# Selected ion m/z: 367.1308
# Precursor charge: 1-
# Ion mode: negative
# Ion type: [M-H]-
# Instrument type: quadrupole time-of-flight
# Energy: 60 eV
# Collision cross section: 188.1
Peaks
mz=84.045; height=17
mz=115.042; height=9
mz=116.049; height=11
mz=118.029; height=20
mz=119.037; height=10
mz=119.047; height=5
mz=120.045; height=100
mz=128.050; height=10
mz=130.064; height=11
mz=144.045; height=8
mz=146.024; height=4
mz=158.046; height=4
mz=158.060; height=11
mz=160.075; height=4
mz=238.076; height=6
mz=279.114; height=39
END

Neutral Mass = 368.1372
Candidate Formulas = C13H26ClN4O4P (+0.2 ppm), C20H26ClFOS (+1.0 ppm), C20H20N2O5 (+2.3 ppm); 98 CHNOPSFCl formulas within 10 ppm
Formula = C20H20N2O5
Precursor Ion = C20H19N2O5-
Rdbe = 12
Smiles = COc1ccc(CNC(=O)c2cccc(N3CCCC3=O)c2)cc1C(=O)O
